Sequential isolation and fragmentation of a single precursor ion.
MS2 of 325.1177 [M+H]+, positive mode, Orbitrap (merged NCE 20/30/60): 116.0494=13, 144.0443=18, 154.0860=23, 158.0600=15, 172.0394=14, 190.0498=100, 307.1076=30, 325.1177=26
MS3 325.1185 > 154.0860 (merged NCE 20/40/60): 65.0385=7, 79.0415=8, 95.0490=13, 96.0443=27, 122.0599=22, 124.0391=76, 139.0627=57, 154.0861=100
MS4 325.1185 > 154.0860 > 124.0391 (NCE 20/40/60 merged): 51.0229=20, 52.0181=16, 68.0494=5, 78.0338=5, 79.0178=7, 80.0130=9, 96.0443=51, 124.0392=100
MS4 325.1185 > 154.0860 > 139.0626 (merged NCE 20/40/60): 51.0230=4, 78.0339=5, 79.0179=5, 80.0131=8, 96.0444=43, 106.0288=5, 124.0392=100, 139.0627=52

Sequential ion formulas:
C18H17N2O4+ -(C10H5NO2)-> C8H12NO2+ -(C2H6)-> C6H6NO2+
C18H17N2O4+ -(C10H5NO2)-> C8H12NO2+ -(CH3)-> C7H9NO2+
{"formula": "C18H16N2O4", "smiles": "COc1ccc(NC(=O)c2c[nH]c3ccccc3c2=O)c(OC)c1", "name": "N-(2,4-dimethoxyphenyl)-4-hydroxyquinoline-3-carboxamide"}
